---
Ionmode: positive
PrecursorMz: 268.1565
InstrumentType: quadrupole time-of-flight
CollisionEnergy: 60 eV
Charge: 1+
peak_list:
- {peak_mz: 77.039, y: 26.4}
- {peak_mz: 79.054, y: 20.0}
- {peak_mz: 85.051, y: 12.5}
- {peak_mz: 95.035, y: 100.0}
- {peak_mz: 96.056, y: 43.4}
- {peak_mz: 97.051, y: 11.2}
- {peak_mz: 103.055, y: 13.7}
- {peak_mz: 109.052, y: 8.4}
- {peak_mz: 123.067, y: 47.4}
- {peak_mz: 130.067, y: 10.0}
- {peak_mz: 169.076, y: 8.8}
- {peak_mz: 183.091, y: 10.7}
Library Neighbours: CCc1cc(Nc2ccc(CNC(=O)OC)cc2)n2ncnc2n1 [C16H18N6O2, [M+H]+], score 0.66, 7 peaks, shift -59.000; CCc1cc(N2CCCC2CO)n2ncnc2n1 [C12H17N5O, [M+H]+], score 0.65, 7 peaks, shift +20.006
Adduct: [M+H]+
Candidate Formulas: C12H26FNS2 (+0.6 ppm), C15H17N5 (+3.1 ppm), C11H25NO4S (-4.5 ppm), C12H23F2NOS (+8.9 ppm); 13 CHNOPSFCl formulas within 10 ppm
Formula: C15H17N5
Diagnostic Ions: 77.039 = phenyl
Groups: aniline nitrogen; benzene ring; pyrimidine
Smiles: n1cnc2nc(CC)cc(Nc3ccc(CC)cc3)n12
